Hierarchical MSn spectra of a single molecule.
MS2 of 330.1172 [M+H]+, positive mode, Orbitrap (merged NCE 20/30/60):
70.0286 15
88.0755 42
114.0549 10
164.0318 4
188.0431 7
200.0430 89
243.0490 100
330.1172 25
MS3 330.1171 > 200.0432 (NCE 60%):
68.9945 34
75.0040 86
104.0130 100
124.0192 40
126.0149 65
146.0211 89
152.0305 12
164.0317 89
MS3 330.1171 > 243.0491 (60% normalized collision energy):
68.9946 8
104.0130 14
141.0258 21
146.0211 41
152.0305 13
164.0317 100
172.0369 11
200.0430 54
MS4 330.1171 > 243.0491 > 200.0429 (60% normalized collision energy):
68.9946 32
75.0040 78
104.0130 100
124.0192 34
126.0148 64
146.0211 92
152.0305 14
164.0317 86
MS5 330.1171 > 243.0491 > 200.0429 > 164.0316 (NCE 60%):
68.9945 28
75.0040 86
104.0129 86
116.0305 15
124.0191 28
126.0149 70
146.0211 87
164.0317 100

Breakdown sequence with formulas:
C13H15F3N5O2+ -(C5H10N2O2)-> C8H5F3N3+
C13H15F3N5O2+ -(C4H9NO)-> C9H6F3N4O+ -(CHNO)-> C8H5F3N3+
Write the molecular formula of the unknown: C13H14F3N5O2. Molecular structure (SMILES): N1(C(=O)NCc2nnc3cc(C(F)(F)F)ccn23)CCOCC1.
